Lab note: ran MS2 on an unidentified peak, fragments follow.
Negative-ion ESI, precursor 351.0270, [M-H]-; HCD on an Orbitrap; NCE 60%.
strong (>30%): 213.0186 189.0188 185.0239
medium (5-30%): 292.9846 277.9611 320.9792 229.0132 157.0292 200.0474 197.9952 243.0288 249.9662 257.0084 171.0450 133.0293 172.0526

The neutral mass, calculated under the [M-H]- assumption, is 351.0270 + 1.0073 = 352.0343 Da.
Exam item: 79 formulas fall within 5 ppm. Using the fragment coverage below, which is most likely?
C15H13O8P -1.5 ppm, 100%
C16H13ClO7 -2.0 ppm, 100%
C16H14FO4PS +2.4 ppm, 100%
C9H10ClFN6O6 +2.4 ppm, 100%
The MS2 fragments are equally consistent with C16H13ClO7 and with C15H13O8P; C16H13ClO7 is the formula (-2.0 ppm, RDBE 10).
Subformula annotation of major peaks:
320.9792 C14H6ClO7-, loss of C2H6
292.9846 C13H6ClO6-, loss of C3H6O
213.0186 C12H5O4-, loss of C4H7ClO3
189.0188 C10H5O4-, loss of C6H7ClO3
185.0239 C11H5O3-, loss of C5H7ClO4
Each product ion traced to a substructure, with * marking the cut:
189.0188 *c1oc(=O)c2c(O)cc(OC)cc2c1*
Answer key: (1R)-2-chloro-1,7-dihydroxy-3,9-dimethoxy-1-methylbenzo[c]chromene-4,6-dione (C16H13ClO7); SMILES COC1=C(Cl)C(C)(O)c2c(oc(=O)c3c(O)cc(OC)cc23)C1=O
Which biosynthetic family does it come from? Shikimates and Phenylpropanoids; Coumarins; Isocoumarins
